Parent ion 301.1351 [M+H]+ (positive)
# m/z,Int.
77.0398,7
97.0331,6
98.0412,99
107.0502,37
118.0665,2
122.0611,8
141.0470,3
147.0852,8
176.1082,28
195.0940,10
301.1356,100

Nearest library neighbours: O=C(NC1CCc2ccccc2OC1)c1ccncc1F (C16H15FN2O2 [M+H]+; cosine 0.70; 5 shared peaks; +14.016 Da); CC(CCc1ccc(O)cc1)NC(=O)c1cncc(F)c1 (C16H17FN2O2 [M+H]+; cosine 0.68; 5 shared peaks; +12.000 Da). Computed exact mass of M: 300.1274. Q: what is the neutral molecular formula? C17H17FN2O2. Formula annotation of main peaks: 195.0940 C10H12FN2O+, 98.0412 C5H5FN+, 97.0331 C5H4FN+. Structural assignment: O=C(c1ccncc1F)N(Cc1ccc(O)cc1)CC1CC1. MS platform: Bruker timsTOF Pro 2. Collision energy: stepped 20/40/60 eV. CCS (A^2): 170.9.
